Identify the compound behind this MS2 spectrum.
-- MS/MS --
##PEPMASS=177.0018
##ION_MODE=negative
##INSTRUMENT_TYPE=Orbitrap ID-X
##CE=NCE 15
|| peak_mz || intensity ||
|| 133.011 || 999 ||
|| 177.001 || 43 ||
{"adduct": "[M-H]-", "formula": "C9H6O2S", "smiles": "O=C(O)c1cc2ccccc2s1", "name": "Benzo[b]thiophene-2-carboxylic acid"}
